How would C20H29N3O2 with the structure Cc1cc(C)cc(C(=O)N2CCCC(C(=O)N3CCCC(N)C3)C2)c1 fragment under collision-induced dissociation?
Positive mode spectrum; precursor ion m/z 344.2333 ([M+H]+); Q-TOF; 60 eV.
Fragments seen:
# major (above 30% of base peak)
105.0710; 133.0659
# moderate (5-30%)
77.0402; 79.0556; 103.0555
# minor (below 5%)
84.0820
Ion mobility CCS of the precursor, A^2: 187.8
